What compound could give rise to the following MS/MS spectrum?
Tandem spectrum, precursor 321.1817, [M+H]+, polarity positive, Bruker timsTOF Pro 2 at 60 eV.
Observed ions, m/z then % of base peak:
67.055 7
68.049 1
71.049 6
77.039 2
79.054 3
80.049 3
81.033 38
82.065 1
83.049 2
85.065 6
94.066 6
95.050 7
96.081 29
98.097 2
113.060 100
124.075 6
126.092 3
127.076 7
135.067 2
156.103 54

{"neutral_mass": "320.1736", "precursor_ion": "C17H25N2O4+", "fragments": "156.103 C8H14NO2+, 113.060 C6H9O2+, 96.081 C6H10N+, 95.050 C6H7O+, 81.033 C5H5O+", "formula": "C17H24N2O4", "rdbe": "7", "groups": "ester; amide; methoxy; tertiary amine; benzene ring; piperidine", "smiles": "O(C)c1ccc(C)cc1NC(=O)CN1CCC(C(=O)OC)CC1"}
